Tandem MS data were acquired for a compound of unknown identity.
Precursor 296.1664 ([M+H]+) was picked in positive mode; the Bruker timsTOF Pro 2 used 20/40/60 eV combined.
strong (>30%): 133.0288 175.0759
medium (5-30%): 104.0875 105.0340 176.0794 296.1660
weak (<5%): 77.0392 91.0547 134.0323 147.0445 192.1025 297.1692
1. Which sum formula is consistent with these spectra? C16H22FNO3
2. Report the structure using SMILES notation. C(C)(CO)(CCF)NC(=O)c1cccc2c1OC(C)(C)C2
